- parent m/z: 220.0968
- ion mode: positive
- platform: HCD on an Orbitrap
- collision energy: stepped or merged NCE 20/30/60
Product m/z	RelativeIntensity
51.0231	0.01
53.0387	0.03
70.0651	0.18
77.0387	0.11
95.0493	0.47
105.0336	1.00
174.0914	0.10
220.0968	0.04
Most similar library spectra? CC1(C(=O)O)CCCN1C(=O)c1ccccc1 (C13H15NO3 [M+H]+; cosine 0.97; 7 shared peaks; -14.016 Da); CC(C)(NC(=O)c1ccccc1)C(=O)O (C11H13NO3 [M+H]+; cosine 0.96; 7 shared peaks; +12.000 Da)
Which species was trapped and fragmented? [M+H]+
Candidate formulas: C12H13NO3 (-0.1 ppm), C10H15F2NS (+0.9 ppm), C7H14ClN5O (+3.8 ppm); 4 CHNOPSFCl formulas within 5 ppm
What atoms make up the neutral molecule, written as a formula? C12H13NO3
Give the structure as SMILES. C1CCC(C(=O)O)N1C(=O)c1ccccc1
